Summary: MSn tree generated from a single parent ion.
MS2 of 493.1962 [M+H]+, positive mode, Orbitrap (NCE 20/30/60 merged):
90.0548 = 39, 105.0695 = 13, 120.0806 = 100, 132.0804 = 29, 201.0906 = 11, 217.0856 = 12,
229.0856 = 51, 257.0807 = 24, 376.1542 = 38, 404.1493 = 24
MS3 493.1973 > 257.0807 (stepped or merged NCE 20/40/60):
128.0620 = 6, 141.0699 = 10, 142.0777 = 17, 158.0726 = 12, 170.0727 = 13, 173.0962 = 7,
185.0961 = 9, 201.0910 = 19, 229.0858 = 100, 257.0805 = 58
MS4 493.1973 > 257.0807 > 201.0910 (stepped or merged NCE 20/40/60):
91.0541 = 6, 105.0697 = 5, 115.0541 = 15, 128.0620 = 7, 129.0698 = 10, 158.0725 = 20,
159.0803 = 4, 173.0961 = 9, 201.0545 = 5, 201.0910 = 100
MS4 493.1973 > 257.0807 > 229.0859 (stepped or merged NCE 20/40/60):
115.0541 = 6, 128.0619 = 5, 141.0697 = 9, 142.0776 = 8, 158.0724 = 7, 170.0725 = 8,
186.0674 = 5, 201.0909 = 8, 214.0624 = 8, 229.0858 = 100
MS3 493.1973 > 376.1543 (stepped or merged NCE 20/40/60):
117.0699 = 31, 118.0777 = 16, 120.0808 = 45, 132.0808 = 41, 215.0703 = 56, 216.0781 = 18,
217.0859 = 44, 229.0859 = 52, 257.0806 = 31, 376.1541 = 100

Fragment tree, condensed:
C27H29N2O7+ -(C12H16N2O3)-> C15H13O4+ -(C2O2)-> C13H13O2+
C27H29N2O7+ -(C12H16N2O3)-> C15H13O4+ -(CO)-> C14H13O3+
C27H29N2O7+ -(C4H7NO3)-> C23H22NO4+
Formula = C27H28N2O7
Smiles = Cc1cc(OCC(=O)NC(Cc2ccccc2)C(=O)NCCC(=O)O)c2c3c(c(=O)oc2c1)CCC3
Name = EiM07-17368
